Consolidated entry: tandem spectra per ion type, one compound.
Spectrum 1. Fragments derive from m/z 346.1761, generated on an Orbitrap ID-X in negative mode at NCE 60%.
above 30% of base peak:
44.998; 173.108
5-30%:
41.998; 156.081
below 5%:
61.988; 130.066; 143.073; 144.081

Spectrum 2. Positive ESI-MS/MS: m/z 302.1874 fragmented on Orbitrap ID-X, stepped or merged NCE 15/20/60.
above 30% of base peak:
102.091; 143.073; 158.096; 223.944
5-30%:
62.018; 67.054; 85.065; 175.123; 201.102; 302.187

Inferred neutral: 301.1779 from 346.1761 as [M+HCOO]-; 301.1801 from 302.1874 as [M+H]+
Formula	C17H23N3O2
Fragments	from the [M+HCOO]- precursor, 173.108 C11H13N2-; 156.081 C11H10N-; 41.998 CNO-
Smiles	Cc1cccc2[nH]cc(CCNC(=O)NC3CCOCC3)c12
